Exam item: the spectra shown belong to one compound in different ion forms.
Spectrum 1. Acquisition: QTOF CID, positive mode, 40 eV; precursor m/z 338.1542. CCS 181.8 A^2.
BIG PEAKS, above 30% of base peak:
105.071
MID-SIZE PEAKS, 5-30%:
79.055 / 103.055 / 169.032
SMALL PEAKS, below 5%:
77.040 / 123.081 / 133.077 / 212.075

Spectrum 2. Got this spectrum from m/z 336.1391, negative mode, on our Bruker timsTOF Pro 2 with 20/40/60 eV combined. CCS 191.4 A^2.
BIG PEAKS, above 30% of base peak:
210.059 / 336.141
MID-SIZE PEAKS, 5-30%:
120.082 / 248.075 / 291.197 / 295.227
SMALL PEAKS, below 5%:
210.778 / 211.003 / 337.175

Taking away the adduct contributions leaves 337.1469 from 338.1542 as [M+H]+, 337.1464 from 336.1391 as [M-H]-.
Question: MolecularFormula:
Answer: C16H23N3O3S
Question: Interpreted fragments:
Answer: from the [M-H]- precursor, 210.059 C10H12NO2S-
Question: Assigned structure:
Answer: Cc1ccc(S(=O)(=O)NC(C)c2nc(C(C)(C)C)no2)cc1C
Question: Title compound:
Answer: N-[1-(3-tert-butyl-1,2,4-oxadiazol-5-yl)ethyl]-3,4-dimethylbenzene-1-sulfonamide
